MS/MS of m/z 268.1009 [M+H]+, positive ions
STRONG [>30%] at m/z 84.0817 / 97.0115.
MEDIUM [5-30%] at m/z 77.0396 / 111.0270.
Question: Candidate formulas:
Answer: C13H17NO3S (+2.7 ppm), C11H14FN5S (-6.6 ppm), C10H15F2NO5 (+6.7 ppm); 17 CHNOPSFCl formulas within 10 ppm
Question: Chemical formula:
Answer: C13H17NO3S
Question: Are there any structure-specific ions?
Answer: 84.0817 = tetrahydropyridinium (piperidine type)
Question: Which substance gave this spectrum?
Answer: (2R)-1-[3-(thiophen-3-yl)propanoyl]piperidine-2-carboxylic acid
Question: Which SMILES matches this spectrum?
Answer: O=C(O)C1CCCCN1C(=O)CCc1ccsc1
Question: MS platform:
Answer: Bruker timsTOF Pro 2
Question: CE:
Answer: 60 eV
Question: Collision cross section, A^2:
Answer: 156.4
